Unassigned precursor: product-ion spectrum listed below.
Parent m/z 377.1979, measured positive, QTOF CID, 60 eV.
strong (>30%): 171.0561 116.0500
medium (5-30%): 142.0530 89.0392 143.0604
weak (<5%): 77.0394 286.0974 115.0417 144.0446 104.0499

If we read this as [M+H]+, the neutral should be 377.1979 - 1.0073 = 376.1906 Da.
70 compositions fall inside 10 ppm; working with C22H24N4O2 (+1.9 ppm; RDBE 13).
Peak-by-peak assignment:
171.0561 C10H7N2O+, loss of C12H18N2O
143.0604 C9H7N2+, loss of C13H18N2O2
142.0530 C9H6N2+, loss of C13H19N2O2
116.0500 C8H6N+, loss of C14H19N3O2
89.0392 C7H5+, loss of C15H20N4O2
Bond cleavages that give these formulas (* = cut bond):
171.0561 *C(=O)c1ccn(-c2ccccc2)n1
143.0604 *c1ccn(-c2ccccc2)n1
142.0530 *c1ccn(-c2ccccc2)n1
89.0392 *Cc1ccc(*)cc1
Which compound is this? N-{4-[(diethylcarbamoyl)methyl]phenyl}-1-phenyl-1H-pyrazole-3-carboxamide, C22H24N4O2, SMILES CCN(CC)C(=O)Cc1ccc(NC(=O)c2ccn(-c3ccccc3)n2)cc1.
